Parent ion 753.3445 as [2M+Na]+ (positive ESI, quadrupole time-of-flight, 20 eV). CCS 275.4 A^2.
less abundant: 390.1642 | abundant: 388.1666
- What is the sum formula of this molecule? C18H27N3O3S
- Fragment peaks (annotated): 388.1666 C18H27N3NaO3S+
